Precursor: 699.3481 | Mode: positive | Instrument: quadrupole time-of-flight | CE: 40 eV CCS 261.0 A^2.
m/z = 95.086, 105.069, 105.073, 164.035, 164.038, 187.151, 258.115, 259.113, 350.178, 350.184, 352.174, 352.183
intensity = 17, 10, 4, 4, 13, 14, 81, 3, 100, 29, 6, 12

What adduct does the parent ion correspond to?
[2M+H]+
Neutral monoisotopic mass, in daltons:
349.1712
Molecular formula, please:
C19H27NO3S
Groups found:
amide, sulfone, benzene ring
Deduced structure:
Cc1ccccc1C1(CNC(=O)C2CCS(=O)(=O)C2)CCCCC1
